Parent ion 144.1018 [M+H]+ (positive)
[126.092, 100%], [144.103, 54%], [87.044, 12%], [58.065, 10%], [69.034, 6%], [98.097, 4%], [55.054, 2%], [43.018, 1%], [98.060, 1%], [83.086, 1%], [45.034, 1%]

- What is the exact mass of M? 143.0946
- Which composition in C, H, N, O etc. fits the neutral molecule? C7H13NO2
- Annotate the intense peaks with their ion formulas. 126.092 C7H12NO+, 98.097 C6H12N+, 87.044 C4H7O2+, 69.034 C4H5O+, 58.065 C3H8N+
- What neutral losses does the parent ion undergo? H2O (water) to 126.092; CH2O2 (formic acid (or H2O + CO)) to 98.097
- Functional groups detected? carboxylic acid, secondary amine, pyrrolidine
- Suggested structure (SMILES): CCC1NCCC1C(=O)O
- Which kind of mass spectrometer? Orbitrap ID-X
- Collision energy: NCE 20%
